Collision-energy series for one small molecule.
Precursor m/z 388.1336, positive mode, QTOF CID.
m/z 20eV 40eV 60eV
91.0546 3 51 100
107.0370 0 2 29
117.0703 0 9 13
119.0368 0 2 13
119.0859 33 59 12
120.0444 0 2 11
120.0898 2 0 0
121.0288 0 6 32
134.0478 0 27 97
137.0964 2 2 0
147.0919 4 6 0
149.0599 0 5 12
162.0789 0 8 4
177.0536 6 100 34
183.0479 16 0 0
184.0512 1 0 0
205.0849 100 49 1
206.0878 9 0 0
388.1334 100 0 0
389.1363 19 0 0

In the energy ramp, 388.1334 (C19H22N3O4S+) starts as the base peak and 91.0546 (C7H7+) ends as it.
1. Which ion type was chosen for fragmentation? [M+H]+
2. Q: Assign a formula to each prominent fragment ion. 183.0479 C9H11O2S+, 134.0478 C7H6N2O+, 119.0859 C9H11+, 117.0703 C9H9+, 91.0546 C7H7+
3. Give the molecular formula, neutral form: C19H21N3O4S
4. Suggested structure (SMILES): CCOc1ccc(-c2nnc(NS(=O)(=O)c3cccc(C(C)C)c3)o2)cc1
